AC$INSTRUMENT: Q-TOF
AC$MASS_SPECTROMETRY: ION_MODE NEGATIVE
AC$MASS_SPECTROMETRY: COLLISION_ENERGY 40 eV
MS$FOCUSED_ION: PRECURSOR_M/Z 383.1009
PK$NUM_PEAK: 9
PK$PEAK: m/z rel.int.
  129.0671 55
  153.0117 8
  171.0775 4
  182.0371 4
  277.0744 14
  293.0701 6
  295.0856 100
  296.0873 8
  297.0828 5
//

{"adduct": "[M+HCOO]-", "precursor_ion": "C17H20ClN2O6-", "fragments": "295.0856 C14H16ClN2O3-, 293.0701 C14H14ClN2O3-, 277.0744 C14H14ClN2O2-, 182.0371 C9H9ClNO-, 171.0775 C7H11N2O3-, 153.0117 C8H6ClO-, 129.0671 C5H9N2O2-", "formula": "C16H19ClN2O4", "groups": "amide, alcohol, benzene ring, pyrrolidine, aryl chloride", "name": "(2R,4S)-1-acetyl-N-[(5-chloro-2,3-dihydro-1-benzofuran-7-yl)methyl]-4-hydroxypyrrolidine-2-carboxamide", "smiles": "CC(=O)N1CC(O)CC1C(=O)NCc1cc(Cl)cc2c1OCC2"}
